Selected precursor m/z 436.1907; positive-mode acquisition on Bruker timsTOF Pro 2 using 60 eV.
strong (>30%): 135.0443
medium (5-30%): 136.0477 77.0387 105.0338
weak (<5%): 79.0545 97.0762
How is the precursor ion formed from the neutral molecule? [M+H]+
Based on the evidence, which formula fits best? C21H29N3O5S
Best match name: 2-{4-[(1,3-dioxaindan-5-yl)methyl]piperazin-1-yl}-N-cyclopropyl-N-(1,1-dioxo-1lambda6-thiolan-3-yl)acetamide
Resolved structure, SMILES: O=C(CN1CCN(Cc2ccc3c(c2)OCO3)CC1)N(C1CC1)C1CCS(=O)(=O)C1
